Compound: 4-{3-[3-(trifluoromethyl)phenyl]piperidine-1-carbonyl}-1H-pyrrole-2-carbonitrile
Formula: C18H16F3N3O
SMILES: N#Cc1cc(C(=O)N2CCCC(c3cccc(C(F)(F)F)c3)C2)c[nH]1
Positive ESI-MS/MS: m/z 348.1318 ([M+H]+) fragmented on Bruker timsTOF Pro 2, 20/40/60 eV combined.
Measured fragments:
91.030:11(C5H3N2+) 109.045:3 119.025:88(C6H3N2O+) 127.036:5 145.102:2 159.042:32(C8H6F3+) 165.052:9 170.097:2 185.058:6(C10H8F3+) 190.104:3 210.110:33 230.116:10(C12H15F3N+) 280.125:24 308.120:23(C18H15FN3O+) 348.132:100(C18H17F3N3O+)
CCS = 258.2
